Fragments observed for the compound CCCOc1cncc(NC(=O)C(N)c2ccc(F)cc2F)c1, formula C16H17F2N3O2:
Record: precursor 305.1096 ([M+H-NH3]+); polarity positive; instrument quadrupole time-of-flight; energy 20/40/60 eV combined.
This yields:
peak_mz = [94.030, 121.040, 122.025, 133.046, 149.036, 160.057, 186.060, 187.068, 188.051, 215.063, 234.061, 235.069, 243.057, 263.064, 305.110];
y = [5, 3, 3, 4, 65, 3, 3, 8, 4, 31, 2, 14, 2, 100, 31];
